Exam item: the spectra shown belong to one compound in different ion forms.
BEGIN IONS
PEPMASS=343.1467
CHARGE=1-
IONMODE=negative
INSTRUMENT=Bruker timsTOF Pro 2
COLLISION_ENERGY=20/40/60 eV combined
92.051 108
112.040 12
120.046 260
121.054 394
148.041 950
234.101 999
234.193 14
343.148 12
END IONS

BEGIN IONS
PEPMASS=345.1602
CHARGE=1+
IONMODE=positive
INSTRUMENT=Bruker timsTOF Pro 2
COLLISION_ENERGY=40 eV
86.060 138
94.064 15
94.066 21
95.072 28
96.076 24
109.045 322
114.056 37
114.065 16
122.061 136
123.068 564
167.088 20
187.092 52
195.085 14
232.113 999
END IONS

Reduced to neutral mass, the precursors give 344.1540 from 343.1467 as [M-H]-, 344.1529 from 345.1602 as [M+H]+.
Q: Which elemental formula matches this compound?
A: C19H21FN2O3
Q: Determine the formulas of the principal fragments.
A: from the [M+H]+ precursor, 232.113 C14H15FNO+; 187.092 C13H12F+; 122.061 C7H8NO+; 109.045 C7H6F+; 86.060 C4H8NO+
Q: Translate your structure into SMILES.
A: CCC(=O)NCC(=O)Nc1ccc(OCc2cccc(F)c2)cc1C
Q: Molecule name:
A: N-[({4-[(3-fluorophenyl)methoxy]-2-methylphenyl}carbamoyl)methyl]propanamide
